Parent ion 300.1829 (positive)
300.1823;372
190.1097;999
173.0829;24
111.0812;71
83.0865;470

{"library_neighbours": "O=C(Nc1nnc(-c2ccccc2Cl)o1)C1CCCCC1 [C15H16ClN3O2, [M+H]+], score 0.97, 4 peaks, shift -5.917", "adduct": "[M+H]+", "formula": "C16H21N5O", "smiles": "N#Cc1nccnc1NC1CCN(C(=O)C2CCCCC2)C1", "name": "3-[(1-cyclohexanecarbonylpyrrolidin-3-yl)amino]pyrazine-2-carbonitrile", "instrument": "Bruker timsTOF Pro 2", "collision_energy": "20 eV", "ccs": "175.3"}
